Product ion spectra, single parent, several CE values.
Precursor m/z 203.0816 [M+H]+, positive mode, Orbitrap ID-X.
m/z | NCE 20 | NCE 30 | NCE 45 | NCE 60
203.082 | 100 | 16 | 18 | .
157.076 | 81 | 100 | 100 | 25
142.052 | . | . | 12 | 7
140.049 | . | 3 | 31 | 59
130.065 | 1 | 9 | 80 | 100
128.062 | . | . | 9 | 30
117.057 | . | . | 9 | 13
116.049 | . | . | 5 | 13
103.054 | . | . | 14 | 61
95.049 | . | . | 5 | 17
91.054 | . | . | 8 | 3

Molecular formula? C11H10N2O2. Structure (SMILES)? O=C(O)Cc1cn[nH]c1-c1ccccc1.
